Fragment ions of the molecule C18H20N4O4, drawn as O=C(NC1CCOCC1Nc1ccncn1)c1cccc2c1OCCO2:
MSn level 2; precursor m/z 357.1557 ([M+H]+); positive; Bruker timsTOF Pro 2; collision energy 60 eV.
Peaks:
- 77.0391 96 = C6H5+
- 79.0547 84 = C6H7+
- 95.0608 50 = C5H7N2+
- 96.0562 167 = C4H6N3+
- 107.0132 513 = C6H3O2+
- 107.0496 173 = C7H7O+
- 108.0559 149 = C5H6N3+
- 121.0291 55 = C7H5O2+
- 122.0719 69 = C6H8N3+
- 135.0444 108 = C8H7O2+
- 137.0237 62 = C7H5O3+
- 163.0395 1000 = C9H7O3+
